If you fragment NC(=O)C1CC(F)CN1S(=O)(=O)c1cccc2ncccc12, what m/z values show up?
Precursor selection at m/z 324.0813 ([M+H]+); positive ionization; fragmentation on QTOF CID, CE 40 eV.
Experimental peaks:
tall [>30%]	129.0578 [C9H7N+]
medium [5-30%]	128.0500 [C9H6N+], 146.0604, 324.0820 [C14H15FN3O3S+]
short [<5%]	194.0276
Collision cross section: 167.8
